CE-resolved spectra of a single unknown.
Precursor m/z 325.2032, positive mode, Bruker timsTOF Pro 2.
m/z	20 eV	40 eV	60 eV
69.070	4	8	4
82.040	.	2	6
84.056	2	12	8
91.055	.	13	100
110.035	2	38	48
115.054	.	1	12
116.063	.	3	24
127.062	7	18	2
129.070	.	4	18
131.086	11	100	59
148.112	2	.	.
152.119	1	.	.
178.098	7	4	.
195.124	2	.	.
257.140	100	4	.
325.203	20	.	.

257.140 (C14H17N4O+) is most intense at low collision energy but is overtaken by 91.055 (C7H7+) at high collision energy.
Precursor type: [M+H]+
What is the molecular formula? C19H24N4O
Name: 3-[1-(1-cyclopropylethyl)-1H-pyrazol-4-yl]-1-(1,2,3,4-tetrahydronaphthalen-2-yl)urea
What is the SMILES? CC(C1CC1)n1cc(NC(=O)NC2CCc3ccccc3C2)cn1
